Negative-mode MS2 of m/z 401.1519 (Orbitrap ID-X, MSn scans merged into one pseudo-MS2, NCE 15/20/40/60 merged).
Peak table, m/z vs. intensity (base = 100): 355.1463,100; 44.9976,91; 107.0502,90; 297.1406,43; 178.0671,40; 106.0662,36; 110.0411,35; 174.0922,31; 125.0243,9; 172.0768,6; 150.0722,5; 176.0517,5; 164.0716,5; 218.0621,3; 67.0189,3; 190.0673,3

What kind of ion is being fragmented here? [M+HCOO]-
What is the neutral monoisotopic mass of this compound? 356.1536
What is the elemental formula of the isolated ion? C21H22FN2O5-
Major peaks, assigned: 355.1463 C20H20FN2O3-; 297.1406 C18H18FN2O-; 178.0671 C10H9FNO-; 107.0502 C7H7O-; 106.0662 C7H8N-
m/z 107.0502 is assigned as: C7H7O-
Losses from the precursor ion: CH2O2 (formic acid from the adduct) to 355.1463
Based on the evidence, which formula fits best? C20H21FN2O3
From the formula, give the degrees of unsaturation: 11
Substructures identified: amide, lactam, benzene ring, aryl fluoride
Top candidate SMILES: Cc1ccc(OCC(=O)NCC2CC(=O)N(c3ccc(F)cc3)C2)cc1
